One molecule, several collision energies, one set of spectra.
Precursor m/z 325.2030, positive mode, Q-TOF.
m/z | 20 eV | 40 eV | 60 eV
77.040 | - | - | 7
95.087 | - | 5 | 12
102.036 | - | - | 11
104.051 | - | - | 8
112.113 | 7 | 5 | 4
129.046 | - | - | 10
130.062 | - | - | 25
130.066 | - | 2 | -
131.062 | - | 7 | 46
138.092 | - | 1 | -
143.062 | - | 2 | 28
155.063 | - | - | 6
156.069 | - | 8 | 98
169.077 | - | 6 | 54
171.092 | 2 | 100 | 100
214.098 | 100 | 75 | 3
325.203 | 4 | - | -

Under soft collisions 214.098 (C12H12N3O+) leads; under hard collisions 171.092 (C11H11N2+) leads.
adduct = [M+H]+
fragments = 214.098 C12H12N3O+; 171.092 C11H11N2+; 169.077 C11H9N2+; 156.069 C10H8N2+; 143.062 C9H7N2+; 131.062 C8H7N2+; 129.046 C8H5N2+; 102.036 C7H4N+
formula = C19H24N4O
smiles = O=C(NCc1nc2ccccc2n1C1CC1)N1CCCC2(CC2)C1
